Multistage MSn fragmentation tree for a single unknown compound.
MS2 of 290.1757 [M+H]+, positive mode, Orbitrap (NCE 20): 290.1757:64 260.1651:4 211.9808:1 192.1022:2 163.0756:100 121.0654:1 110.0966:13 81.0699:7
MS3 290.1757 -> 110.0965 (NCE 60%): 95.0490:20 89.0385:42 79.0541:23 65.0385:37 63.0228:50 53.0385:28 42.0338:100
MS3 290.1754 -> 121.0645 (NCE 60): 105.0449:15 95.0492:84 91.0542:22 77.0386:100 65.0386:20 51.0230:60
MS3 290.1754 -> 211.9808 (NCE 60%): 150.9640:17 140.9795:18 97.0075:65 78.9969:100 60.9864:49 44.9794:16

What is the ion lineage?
C17H24NO3+ -(C10H12O3)-> C7H12N+
C17H24NO3+ -(C9H15NO2)-> C8H9O+
formula	C17H23NO3
smiles	C1CN(C(=O)c2ccc(C)c(OCC)c2)CCC12CCO2
